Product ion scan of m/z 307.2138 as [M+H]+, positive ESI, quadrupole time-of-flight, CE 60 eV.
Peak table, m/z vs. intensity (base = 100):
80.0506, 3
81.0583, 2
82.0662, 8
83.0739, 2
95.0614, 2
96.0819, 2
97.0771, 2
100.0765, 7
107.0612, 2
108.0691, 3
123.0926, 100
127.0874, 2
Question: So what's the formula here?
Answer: C16H26N4O2
Question: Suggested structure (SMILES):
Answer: CCN1CCN(C(=O)C(C)c2c(C)n[nH]c2C)C(CC)C1=O
